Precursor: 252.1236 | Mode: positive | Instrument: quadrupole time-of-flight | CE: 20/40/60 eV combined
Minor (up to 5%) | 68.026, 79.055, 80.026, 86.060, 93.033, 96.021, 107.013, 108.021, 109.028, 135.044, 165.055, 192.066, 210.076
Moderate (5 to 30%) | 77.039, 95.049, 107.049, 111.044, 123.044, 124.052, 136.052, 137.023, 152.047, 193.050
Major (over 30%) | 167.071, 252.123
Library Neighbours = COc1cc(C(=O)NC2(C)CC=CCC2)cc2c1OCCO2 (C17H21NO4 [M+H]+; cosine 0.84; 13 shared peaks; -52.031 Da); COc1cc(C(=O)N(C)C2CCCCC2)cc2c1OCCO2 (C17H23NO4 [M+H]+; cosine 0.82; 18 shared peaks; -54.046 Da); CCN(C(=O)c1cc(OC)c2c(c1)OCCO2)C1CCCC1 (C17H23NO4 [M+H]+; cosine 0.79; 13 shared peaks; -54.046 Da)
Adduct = [M+H]+
Candidate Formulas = C13H17NO4 (+2.3 ppm), C14H13N5 (-3.1 ppm), C7H18N5O3P (+6.4 ppm), C14H18FNS (+7.7 ppm); 9 CHNOPSFCl formulas within 10 ppm
Formula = C13H17NO4
Name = 8-methoxy-N-(propan-2-yl)-2,3-dihydro-1,4-benzodioxine-6-carboxamide
Smiles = COc1cc(C(=O)NC(C)C)cc2c1OCCO2
